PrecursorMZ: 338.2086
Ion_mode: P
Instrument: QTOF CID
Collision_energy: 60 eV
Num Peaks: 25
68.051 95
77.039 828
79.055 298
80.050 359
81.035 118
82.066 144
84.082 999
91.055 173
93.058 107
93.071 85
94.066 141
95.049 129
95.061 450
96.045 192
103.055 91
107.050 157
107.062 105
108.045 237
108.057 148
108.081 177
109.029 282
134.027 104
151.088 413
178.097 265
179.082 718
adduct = [M+H]+
candidate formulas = C17H27N3O4 (+3.5 ppm), C22H27NO2 (-8.5 ppm), C13H29FN5O2P (-8.8 ppm); 25 CHNOPSFCl formulas within 10 ppm
formula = C17H27N3O4
fragments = 179.082 C9H11N2O2+; 178.097 C9H12N3O+; 151.088 C8H11N2O+; 109.029 C6H5O2+; 95.061 C5H7N2+; 84.082 C5H10N+; 80.050 C5H6N+; 79.055 C6H7+
smiles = C(OC)C1CN(C(=O)c2c(CC)c(CC)n[nH]c2=O)CC(C)(C)O1
